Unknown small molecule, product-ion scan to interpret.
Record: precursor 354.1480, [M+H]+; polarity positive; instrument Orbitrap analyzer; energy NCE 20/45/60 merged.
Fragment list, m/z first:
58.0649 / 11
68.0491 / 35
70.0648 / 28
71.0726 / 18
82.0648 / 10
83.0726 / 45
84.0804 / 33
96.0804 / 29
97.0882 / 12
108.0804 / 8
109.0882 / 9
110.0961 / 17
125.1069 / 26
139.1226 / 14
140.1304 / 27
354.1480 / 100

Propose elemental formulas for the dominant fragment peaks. 84.0804 C5H10N+; 83.0726 C5H9N+; 68.0491 C4H6N+
Q: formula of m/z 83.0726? C5H9N+
Write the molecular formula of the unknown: C16H23N3O4S
Which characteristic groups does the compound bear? tertiary amine, nitro, sulfonamide, benzene ring, piperidine
Candidate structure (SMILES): Cc1cc([N+](=O)[O-])c(C)c(S(=O)(=O)N(C)C2CN3CCC2CC3)c1
